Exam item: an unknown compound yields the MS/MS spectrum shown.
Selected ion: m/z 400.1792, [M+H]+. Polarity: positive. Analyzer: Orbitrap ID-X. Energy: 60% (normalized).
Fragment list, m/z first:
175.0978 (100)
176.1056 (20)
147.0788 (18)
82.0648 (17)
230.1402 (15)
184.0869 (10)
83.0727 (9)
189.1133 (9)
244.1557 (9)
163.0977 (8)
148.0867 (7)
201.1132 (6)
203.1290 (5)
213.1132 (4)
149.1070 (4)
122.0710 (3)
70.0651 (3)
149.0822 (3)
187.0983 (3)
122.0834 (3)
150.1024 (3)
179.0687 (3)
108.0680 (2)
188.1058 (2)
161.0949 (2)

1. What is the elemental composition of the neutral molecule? C20H25N5O2S
2. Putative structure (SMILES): Cc1cc(N2CCC(N(C)S(=O)(=O)Cc3ccccc3)C2)n2nc(C)cc2n1
